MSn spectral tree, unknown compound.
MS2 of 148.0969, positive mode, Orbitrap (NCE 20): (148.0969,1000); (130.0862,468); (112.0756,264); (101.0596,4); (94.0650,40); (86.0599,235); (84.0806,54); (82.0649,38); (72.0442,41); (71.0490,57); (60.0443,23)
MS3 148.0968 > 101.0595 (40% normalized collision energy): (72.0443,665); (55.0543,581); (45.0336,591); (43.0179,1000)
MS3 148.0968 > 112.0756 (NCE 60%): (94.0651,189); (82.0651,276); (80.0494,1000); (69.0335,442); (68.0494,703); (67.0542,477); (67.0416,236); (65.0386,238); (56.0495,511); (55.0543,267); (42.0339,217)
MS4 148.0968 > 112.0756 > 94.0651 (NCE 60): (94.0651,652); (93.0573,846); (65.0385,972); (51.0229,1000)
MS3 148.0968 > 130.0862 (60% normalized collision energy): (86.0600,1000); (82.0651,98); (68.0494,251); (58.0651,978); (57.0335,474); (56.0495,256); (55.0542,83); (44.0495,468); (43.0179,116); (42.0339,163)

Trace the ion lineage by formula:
C6H14NO3+ -(CH5NO)-> C5H9O2+
C6H14NO3+ -(H4O2)-> C6H10NO+ -(H2O)-> C6H8N+
C6H14NO3+ -(H2O)-> C6H12NO2+
What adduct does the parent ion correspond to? [M+H]+. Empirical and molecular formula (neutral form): C6H13NO3. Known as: Fagomine. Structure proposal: OCC1NCCC(O)C1O. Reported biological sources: Morus alba, Castanospermum australe, Xanthocercis zambesiaca, Morus indica, among others.
